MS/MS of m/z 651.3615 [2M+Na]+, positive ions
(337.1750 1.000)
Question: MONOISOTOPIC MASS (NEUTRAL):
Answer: 314.1855
Question: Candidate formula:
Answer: C16H22N6O
Question: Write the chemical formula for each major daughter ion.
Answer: 337.1750 C16H22N6NaO+
Question: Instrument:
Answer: Bruker timsTOF Pro 2
Question: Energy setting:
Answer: 20 eV
Question: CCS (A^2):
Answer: 263.1
